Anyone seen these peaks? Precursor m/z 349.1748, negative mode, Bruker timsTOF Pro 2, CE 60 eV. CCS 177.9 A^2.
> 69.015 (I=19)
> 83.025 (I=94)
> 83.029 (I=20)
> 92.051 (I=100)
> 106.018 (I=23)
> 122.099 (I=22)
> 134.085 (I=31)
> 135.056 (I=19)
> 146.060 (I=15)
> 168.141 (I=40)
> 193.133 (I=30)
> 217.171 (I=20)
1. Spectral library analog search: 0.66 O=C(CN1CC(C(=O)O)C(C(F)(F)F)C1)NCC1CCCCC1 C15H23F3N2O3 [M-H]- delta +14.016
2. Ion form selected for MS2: [M-H]-
3. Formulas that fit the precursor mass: C16H25F3N2O3 (+1.0 ppm), C11H23FN8O4 (-1.6 ppm), C20H28FO2P (+2.8 ppm); 42 CHNOPSFCl formulas within 10 ppm
4. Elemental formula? C16H25F3N2O3
5. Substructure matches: carboxylic acid; amide; tertiary amine; pyrrolidine; trifluoromethyl
6. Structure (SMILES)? O=C(CN1CC(C(=O)O)C(C(F)(F)F)C1)NCCC1CCCCC1
